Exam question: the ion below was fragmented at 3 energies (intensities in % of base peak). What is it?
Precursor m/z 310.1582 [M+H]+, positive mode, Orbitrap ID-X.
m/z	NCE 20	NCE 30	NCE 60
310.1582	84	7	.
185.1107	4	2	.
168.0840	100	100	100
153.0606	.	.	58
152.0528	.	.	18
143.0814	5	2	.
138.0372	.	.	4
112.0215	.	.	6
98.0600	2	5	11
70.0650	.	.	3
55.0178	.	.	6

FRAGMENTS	168.0840 C9H14NS+; 153.0606 C8H11NS+; 152.0528 C8H10NS+; 98.0600 C5H8NO+
FORMULA	C15H23N3O2S
SMILES	CC(NC(=O)C1CCCC(=O)N1)c1nc(C(C)(C)C)cs1
